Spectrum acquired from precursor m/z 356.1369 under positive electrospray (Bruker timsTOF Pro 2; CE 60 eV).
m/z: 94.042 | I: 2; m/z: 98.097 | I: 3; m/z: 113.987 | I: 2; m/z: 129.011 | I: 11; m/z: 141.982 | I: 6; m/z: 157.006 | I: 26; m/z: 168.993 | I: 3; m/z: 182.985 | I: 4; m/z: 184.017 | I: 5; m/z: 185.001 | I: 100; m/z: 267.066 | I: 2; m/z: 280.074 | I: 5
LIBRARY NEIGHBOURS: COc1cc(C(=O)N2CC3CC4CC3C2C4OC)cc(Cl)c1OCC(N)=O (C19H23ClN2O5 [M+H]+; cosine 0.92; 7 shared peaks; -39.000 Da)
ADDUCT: [M+H]+
NEUTRAL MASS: 355.1299
FORMULA: C16H22ClN3O4
SMILES: COc1cc(C(=O)N2CCCCC2CN)cc(Cl)c1OCC(N)=O
